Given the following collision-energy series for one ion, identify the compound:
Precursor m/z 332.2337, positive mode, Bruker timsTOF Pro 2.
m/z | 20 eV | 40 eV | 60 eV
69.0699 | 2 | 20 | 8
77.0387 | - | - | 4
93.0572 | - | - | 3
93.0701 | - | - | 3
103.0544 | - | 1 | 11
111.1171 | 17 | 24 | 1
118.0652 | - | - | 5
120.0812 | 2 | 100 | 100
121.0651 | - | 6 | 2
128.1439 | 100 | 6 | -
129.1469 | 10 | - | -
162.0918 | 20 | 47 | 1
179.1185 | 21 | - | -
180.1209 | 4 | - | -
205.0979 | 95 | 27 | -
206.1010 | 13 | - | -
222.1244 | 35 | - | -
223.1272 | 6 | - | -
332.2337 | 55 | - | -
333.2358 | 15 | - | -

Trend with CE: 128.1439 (C8H18N+) dominant early, 120.0812 (C8H10N+) dominant late.
1. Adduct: [M+H]+
2. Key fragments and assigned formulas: 222.1244 C11H16N3O2+; 205.0979 C11H13N2O2+; 179.1185 C10H15N2O+; 162.0918 C10H12NO+; 128.1439 C8H18N+; 120.0812 C8H10N+; 111.1171 C8H15+; 103.0544 C8H7+
3. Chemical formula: C19H29N3O2
4. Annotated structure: CC(=O)Nc1ccc(CCNC(=O)NC2CC(C)CC(C)C2)cc1
